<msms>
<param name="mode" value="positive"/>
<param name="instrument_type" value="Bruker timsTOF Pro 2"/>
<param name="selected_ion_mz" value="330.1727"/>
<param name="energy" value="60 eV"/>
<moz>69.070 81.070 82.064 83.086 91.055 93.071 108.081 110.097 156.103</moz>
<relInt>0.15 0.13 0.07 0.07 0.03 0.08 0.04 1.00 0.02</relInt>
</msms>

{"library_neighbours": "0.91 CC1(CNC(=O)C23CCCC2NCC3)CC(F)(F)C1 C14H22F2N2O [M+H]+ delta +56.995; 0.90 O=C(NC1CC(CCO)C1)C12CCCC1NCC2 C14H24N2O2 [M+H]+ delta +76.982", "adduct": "[M+H]+", "formula": "C16H27NO4S", "fragments": "110.097 C7H12N+, 108.081 C7H10N+, 93.071 C7H9+, 83.086 C6H11+, 82.064 C5H8N+, 81.070 C6H9+, 69.070 C5H9+", "smiles": "C1CCCC(C)(CS(=O)(=O)N2CCC3(C(=O)O)CCCC23)C1"}
